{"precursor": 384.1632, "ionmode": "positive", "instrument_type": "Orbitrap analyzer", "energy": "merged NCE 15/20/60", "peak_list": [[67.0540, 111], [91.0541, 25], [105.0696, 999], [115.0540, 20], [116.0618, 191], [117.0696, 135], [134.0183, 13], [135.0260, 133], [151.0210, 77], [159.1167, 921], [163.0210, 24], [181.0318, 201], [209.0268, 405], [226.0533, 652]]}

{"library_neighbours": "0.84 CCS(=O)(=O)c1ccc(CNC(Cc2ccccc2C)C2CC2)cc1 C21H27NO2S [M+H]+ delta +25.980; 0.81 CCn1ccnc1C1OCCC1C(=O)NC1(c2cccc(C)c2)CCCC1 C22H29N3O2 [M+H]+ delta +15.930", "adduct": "[M+H]+", "candidate_formulas": "C13H27FN5O3PS (+0.8 ppm), C22H25NO3S (+1.1 ppm), C16H28Cl2FN3O2 (+4.3 ppm), C19H24ClF2N3O (-4.4 ppm), C12H23F6N5S (-5.0 ppm); 43 CHNOPSFCl formulas within 5 ppm", "formula": "C22H25NO3S", "fragments": "226.0533 C10H12NO3S+, 209.0268 C10H9O3S+, 181.0318 C9H9O2S+, 159.1167 C12H15+, 105.0696 C8H9+", "smiles": "Cc1cccc(C2(NC(=O)C3CCS(=O)(=O)c4ccccc43)CCCC2)c1"}
